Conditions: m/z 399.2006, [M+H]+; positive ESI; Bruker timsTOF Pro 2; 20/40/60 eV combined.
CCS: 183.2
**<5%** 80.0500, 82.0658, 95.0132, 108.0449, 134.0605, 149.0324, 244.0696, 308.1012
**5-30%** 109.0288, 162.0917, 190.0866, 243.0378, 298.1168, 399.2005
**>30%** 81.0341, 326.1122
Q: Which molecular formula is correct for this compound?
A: C19H25F3N4O2
Q: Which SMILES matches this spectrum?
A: c1cn(C2CCCN(C(=O)c3ccc(CN(CC)CC)o3)C2)nc1C(F)(F)F
